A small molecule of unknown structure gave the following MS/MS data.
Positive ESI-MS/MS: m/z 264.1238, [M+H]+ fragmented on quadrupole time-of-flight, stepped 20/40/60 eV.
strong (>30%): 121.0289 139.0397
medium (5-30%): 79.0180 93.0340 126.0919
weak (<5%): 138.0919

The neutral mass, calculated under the [M+H]+ assumption, is 264.1238 - 1.0073 = 263.1165 Da.
16 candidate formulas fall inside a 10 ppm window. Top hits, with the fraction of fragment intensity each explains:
C7H17N7O2S +0.3 ppm, 100%
C14H17NO4 +2.9 ppm, 100%
C12H14FN5O -6.5 ppm, 100%
C5H16F3N7S +9.6 ppm, 91%
Candidate C14H17NO4 preferred (+2.9 ppm, RDBE 7); candidates such as C7H17N7O2S achieve the same coverage only with more heteroatom kinds.
Peak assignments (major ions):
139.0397 C7H7O3+, loss of C7H11NO
126.0919 C7H12NO+, loss of C7H6O3
121.0289 C7H5O2+, loss of C7H13NO2
93.0340 C6H5O+, loss of C8H13NO3
79.0180 C5H3O+, loss of C9H15NO3
Which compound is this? 5-{[1-(cyclopent-3-en-1-yl)-N-methylformamido]methyl}-2-methylfuran-3-carboxylic acid, C14H17NO4, SMILES Cc1oc(CN(C)C(=O)C2CC=CC2)cc1C(=O)O.
